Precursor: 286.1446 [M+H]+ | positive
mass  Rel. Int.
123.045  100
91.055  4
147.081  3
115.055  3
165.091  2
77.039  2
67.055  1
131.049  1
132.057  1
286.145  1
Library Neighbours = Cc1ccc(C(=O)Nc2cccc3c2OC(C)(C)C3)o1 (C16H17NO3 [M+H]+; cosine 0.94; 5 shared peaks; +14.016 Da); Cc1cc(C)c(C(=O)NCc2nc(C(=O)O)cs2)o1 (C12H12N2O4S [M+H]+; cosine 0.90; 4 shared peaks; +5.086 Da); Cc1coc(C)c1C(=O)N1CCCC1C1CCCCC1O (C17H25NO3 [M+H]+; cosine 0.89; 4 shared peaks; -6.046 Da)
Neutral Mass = 285.1365
Formula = C17H19NO3
Fragments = 147.081 C10H11O+, 123.045 C7H7O2+, 91.055 C7H7+
Name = N-[1-(4-methoxyphenyl)cyclopropyl]-3,5-dimethylfuran-2-carboxamide
Smiles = COc1ccc(C2(NC(=O)c3oc(C)cc3C)CC2)cc1
Instrument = Bruker timsTOF Pro 2
Collision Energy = 20/40/60 eV combined
